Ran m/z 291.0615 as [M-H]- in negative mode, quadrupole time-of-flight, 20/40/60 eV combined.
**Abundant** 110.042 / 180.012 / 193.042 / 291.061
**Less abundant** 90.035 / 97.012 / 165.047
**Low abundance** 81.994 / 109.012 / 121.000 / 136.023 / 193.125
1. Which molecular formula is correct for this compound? C14H13FN2O2S
2. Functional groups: amide; benzene ring; thiophene; aryl fluoride
3. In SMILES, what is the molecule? Cc1ccc(C(=O)NCC(=O)Nc2cccc(F)c2)s1
4. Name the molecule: N-(3-fluorophenyl)-2-[(5-methylthiophen-2-yl)formamido]acetamide
